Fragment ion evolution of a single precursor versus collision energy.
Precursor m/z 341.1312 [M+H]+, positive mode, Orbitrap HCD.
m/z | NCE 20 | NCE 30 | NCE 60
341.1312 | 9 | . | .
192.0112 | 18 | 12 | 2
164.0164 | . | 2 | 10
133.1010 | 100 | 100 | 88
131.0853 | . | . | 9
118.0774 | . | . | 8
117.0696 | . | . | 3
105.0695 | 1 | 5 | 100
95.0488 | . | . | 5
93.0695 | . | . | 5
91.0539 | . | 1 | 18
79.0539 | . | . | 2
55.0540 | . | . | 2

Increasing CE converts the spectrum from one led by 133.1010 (C10H13+) to one led by 105.0695 (C8H9+).
1. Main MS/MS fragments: 192.0112 C9H6NO2S+; 133.1010 C10H13+; 105.0695 C8H9+; 91.0539 C7H7+
2. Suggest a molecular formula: C19H20N2O2S
3. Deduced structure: CC(C)c1ccc(CNC(=O)CSc2nc3ccccc3o2)cc1
